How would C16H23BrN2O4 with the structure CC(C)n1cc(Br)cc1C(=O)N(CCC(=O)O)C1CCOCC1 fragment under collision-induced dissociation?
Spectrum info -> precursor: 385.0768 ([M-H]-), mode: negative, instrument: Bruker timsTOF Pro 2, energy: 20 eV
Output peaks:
(143.947,0.11) "C4H3BrN-"; (271.007,0.21) "C10H12BrN2O2-"; (313.055,1.00) "C13H18BrN2O2-"; (385.077,0.57) "C16H22BrN2O4-"
Collision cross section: 191.6
